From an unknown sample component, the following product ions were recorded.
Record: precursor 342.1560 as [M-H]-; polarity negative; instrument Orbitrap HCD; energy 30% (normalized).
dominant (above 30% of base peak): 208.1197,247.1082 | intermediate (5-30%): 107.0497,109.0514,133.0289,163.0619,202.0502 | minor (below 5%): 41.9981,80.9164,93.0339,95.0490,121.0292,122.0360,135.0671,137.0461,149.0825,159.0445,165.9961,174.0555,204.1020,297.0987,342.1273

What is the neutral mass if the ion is [M-H]-? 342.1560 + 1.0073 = 343.1633 Da.
The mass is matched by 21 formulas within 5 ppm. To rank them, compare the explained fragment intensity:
C17H21N5O3 -3.4 ppm, 98%
C13H25F3N3O2P -1.1 ppm, 75%
C12H22ClN9O -0.9 ppm, 74%
m/z 202.0502 unexplained by C13H25F3N3O2P; explained by C17H21N5O3 as C11H8NO3-.
Selected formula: C17H21N5O3 (error -3.4 ppm, RDBE 10).
Fragment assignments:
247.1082 C13H15N2O3-, loss of C4H5N3
208.1197 C9H14N5O-, loss of C8H6O2
202.0502 C11H8NO3-, loss of C6H12N4
163.0619 C7H7N4O-, loss of C10H13NO2
107.0497 C7H7O-, loss of C10H13N5O2
Parts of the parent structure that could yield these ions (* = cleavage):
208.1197 *N1Cc2nnc(C)n2CC1C(=O)N(C)C
107.0497 *Cc1cccc(O)c1
Record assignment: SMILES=Cc1nnc2n1CC(C(=O)N(C)C)N(C(=O)Cc1cccc(O)c1)C2; formula=C17H21N5O3
